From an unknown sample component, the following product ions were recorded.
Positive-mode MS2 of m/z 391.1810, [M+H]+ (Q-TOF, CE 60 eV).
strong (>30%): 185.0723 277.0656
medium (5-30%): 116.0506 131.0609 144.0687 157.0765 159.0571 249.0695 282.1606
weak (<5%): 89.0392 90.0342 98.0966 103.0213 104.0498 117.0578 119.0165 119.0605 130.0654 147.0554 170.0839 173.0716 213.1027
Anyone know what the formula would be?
C19H26N4O3S
Connectivity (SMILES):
Cc1nc2cc(C(=O)N3CCCCC3CN)ccc2n1C1CCS(=O)(=O)C1
